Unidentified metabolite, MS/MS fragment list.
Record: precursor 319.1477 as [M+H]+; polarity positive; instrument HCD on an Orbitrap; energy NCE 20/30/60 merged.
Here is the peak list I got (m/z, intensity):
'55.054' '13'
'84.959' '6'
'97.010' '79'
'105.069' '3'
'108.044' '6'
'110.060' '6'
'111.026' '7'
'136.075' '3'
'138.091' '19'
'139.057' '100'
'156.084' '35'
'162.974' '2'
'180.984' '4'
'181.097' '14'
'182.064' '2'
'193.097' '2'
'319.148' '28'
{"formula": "C17H22N2O2S", "smiles": "C(C)(C)(CNC(=O)Nc1ccc(OCC)cc1)c1ccsc1"}
